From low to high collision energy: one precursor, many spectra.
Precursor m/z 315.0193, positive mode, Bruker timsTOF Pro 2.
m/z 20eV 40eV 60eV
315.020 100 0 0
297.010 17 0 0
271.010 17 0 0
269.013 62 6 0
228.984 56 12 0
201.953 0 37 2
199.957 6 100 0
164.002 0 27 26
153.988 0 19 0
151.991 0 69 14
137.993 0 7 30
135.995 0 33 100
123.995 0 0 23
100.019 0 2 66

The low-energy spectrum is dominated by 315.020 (C12H12ClN2O4S+), the high-energy spectrum by 135.995 (C7H3ClN+).
{"adduct": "[M+H]+", "fragments": "297.010 C12H10ClN2O3S+; 269.013 C11H10ClN2O2S+; 228.984 C8H6ClN2O2S+; 199.957 C7H3ClNO2S+; 135.995 C7H3ClN+; 100.019 C7H2N+", "formula": "C12H11ClN2O4S", "smiles": "c1(C#N)cc(Cl)ccc1S(=O)(=O)N(CC=C)CC(=O)O", "name": "2-[N-(prop-2-en-1-yl)-4-chloro-2-cyanobenzenesulfonamido]acetic acid"}
